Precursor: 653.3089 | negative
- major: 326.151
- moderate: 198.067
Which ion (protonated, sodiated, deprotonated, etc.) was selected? [2M-H]-
How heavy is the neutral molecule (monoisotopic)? 327.1583
Deduce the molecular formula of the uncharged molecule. C18H21N3O3
Precursor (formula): C36H41N6O6-
What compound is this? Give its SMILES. C(NC(=O)c1cncnc1-c1ccccc1)C(CC)(CC)C(=O)O
Name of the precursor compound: 2-ethyl-2-{[(4-phenylpyrimidin-5-yl)formamido]methyl}butanoic acid
Instrument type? Bruker timsTOF Pro 2
Collision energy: 40 eV
Collision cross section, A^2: 239.6
